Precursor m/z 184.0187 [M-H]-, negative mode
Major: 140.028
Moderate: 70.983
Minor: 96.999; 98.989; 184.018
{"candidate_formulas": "C6H7N3O2S (+0.4 ppm), C5H9ClFNO3 (+2.6 ppm), C4H9FNO4P (+3.5 ppm)", "formula": "C6H7N3O2S", "fragments": "140.028 C5H6N3S-", "smiles": "O=C(O)C1CSc2cnnn2C1", "name": "5H,6H,7H-[1,2,3]triazolo[4,3-b][1,3]thiazine-6-carboxylic acid", "instrument": "Orbitrap ID-X", "collision_energy": "15% (normalized)"}
